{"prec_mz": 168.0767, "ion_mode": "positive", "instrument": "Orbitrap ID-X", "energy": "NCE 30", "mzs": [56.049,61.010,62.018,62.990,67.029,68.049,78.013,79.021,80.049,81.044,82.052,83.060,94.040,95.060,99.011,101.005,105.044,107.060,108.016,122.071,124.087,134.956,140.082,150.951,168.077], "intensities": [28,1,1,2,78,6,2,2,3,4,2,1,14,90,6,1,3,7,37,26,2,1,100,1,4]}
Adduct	[M+H]+
Neutral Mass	167.0695
Precursor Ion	C7H10N3O2+
Fragments	140.082 C6H10N3O+; 122.071 C6H8N3+; 94.040 C4H4N3+
Formula	C7H9N3O2
Groups	carboxylic acid, aniline nitrogen
Smiles	C(C)Nc1cncc(C(=O)O)n1
